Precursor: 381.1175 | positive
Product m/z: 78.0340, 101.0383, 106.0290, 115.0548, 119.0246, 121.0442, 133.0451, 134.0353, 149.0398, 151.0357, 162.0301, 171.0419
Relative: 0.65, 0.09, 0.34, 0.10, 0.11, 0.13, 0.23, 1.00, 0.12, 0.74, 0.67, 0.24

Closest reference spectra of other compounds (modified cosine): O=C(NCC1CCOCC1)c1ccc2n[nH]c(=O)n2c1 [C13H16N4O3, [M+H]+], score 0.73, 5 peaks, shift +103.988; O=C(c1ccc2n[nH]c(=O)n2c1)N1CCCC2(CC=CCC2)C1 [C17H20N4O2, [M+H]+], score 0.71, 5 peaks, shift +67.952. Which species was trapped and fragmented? [M+H]+. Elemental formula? C17H15F3N4O3. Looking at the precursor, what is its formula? C17H16F3N4O3+. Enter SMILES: COCC(NC(=O)c1ccc2n[nH]c(=O)n2c1)c1cccc(C(F)(F)F)c1. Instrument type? Bruker timsTOF Pro 2. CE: 60 eV. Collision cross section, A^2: 191.4.
